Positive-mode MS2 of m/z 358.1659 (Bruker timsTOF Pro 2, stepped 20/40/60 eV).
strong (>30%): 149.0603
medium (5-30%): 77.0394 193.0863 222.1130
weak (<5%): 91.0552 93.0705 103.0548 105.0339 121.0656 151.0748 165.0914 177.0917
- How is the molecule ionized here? [M+H]+
- Determine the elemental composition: C20H23NO5
- Please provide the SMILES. COc1cc(CCC(=O)NCc2ccc3c(c2)OCCO3)cc(OC)c1
